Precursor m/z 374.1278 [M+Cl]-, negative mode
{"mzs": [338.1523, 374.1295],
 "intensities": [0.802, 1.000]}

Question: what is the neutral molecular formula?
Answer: C19H21N3O3
Question: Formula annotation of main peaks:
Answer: 338.1523 C19H20N3O3-
Question: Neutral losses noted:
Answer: ClH (hydrogen chloride) to 338.1523
Question: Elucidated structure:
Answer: c1ccc2[nH]cc(CCCC(=O)NCC(=O)NCc3ccco3)c2c1
Question: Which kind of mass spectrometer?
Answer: Orbitrap ID-X
Question: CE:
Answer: merged NCE 15/20/60
